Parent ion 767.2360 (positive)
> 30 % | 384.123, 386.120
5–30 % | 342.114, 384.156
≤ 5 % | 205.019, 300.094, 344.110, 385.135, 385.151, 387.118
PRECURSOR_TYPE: [2M+H]+
So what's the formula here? C19H18ClN5O2
Which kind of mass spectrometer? Bruker timsTOF Pro 2
Energy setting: 20/40/60 eV combined
Collision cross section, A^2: 246.3
